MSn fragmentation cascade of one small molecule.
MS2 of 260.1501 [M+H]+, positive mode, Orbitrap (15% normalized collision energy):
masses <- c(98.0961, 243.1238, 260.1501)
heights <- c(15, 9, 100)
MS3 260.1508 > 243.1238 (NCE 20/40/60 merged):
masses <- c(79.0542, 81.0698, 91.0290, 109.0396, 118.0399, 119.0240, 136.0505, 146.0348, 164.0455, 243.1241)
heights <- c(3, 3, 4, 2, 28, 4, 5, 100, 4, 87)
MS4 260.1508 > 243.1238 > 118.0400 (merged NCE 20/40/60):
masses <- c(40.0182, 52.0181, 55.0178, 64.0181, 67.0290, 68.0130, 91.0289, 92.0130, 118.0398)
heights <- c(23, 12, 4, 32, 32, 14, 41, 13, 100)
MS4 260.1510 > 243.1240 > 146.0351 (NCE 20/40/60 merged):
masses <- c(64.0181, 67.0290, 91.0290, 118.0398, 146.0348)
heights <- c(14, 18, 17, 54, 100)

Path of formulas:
C13H18N5O+ -(H3N)-> C13H15N4O+ -(C7H11NO)-> C6H4N3+
C13H18N5O+ -(H3N)-> C13H15N4O+ -(C6H11N)-> C7H4N3O+
Question: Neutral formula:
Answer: C13H17N5O
Question: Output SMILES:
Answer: CC1NCCCC1NC(=O)c1cnc2nccn2c1
